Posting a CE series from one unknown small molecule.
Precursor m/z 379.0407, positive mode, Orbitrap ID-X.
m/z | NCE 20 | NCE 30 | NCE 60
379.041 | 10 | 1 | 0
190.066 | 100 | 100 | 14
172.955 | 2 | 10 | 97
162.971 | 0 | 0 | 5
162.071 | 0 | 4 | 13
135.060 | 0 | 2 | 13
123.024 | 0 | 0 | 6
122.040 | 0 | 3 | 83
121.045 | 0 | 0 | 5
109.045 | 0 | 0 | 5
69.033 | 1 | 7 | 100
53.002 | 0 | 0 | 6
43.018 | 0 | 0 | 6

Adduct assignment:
[M+H]+
MolecularFormula:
C18H13Cl2FN2O2
Give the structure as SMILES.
O=C(NCCc1coc(-c2ccc(F)cc2)n1)c1cccc(Cl)c1Cl
